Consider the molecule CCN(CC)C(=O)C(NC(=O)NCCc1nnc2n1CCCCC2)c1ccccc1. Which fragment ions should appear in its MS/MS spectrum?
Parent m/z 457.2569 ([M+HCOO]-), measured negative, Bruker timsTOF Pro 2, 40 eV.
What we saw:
104.051 8 C7H6N-
150.100 7
150.103 22 C8H12N3-
175.050 43 C9H7N2O2-
205.134 11 C12H17N2O-
248.139 10 C13H18N3O2-
310.166 17 C17H20N5O-
338.163 100 C18H20N5O2-
Ion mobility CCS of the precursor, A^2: 210.0
